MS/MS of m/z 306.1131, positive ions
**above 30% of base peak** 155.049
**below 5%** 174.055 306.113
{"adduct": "[M+H]+", "formula": "C19H15NO3", "fragments": "155.049 C11H7O+", "smiles": "CC(=O)Nc1ccc(OC(=O)c2cccc3ccccc23)cc1", "instrument": "Orbitrap ID-X", "collision_energy": "NCE 20"}
